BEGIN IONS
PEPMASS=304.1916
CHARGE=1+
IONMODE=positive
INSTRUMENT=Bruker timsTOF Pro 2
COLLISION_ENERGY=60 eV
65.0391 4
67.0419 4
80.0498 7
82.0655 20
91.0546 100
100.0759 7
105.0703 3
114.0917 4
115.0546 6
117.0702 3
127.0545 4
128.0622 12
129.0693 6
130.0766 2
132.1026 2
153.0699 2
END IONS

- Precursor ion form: [M+H]+
- Neutral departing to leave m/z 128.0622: C8H18NO3
- Diagnostic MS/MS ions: 91.0546 = benzyl/tropylium
- Proposed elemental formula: C18H25NO3
- functional_groups: amide, alcohol, methoxy, benzene ring, pyrrolidine
- Putative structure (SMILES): C(=O)(CC1CC(c2ccccc2)C1)N1CC(OC)CC1CO
- Give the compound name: 1-[(2S,4S)-2-(hydroxymethyl)-4-methoxypyrrolidin-1-yl]-2-(3-phenylcyclobutyl)ethan-1-one
